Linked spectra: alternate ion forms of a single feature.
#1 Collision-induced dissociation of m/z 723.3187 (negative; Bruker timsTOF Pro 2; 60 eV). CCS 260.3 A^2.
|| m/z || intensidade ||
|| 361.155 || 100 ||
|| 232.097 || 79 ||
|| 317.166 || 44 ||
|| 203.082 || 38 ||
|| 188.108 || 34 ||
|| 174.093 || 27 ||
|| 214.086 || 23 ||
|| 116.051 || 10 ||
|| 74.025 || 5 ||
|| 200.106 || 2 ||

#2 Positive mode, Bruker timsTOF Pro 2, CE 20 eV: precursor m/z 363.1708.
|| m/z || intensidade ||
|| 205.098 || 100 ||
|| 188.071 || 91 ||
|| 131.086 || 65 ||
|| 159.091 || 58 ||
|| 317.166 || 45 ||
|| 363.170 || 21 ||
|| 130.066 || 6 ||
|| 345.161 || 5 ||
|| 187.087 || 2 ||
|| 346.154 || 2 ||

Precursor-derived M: 362.1630 from 723.3187 as [2M-H]-, 362.1635 from 363.1708 as [M+H]+.
Give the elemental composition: C22H22N2O3. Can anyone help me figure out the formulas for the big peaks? from the [M+H]+ precursor, 317.166 C21H21N2O+; 205.098 C11H13N2O2+; 188.071 C11H10NO2+; 159.091 C10H11N2+; 131.086 C10H11+. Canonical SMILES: O=C(NC(Cc1c[nH]c2ccccc12)C(=O)O)C1CCc2ccccc2C1.
